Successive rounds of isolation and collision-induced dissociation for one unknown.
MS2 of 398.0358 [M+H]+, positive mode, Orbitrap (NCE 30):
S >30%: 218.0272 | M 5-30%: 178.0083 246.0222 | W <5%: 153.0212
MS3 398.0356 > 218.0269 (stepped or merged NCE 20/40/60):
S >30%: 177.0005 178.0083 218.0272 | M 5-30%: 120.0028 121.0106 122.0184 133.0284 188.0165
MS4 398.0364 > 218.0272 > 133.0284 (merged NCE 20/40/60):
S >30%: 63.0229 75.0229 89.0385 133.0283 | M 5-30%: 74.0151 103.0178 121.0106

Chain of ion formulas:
C19H13ClN3O3S+ -(C8H5ClN2O)-> C11H8NO2S+
FORMULA: C19H12ClN3O3S
SMILES: Clc1ccccc1-c1noc(Cc2nc(-c3ccc4c(c3)OCO4)cs2)n1
